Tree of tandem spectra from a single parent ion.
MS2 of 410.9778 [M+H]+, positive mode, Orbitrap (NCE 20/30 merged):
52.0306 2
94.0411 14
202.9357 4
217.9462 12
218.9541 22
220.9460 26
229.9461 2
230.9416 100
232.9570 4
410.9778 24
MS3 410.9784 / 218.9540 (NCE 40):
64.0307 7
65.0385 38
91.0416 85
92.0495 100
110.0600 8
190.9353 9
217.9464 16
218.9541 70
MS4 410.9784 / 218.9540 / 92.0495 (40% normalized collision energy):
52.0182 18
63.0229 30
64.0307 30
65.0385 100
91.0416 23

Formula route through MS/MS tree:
C14H12IN4OS+, minus C8H6N3OS gives C6H6IN+, minus I gives C6H6N+
- Anyone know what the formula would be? C14H11IN4OS
- Resolved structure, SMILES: CC(=O)c1nnc(-c2cccs2)n1Nc1ccc(I)cc1
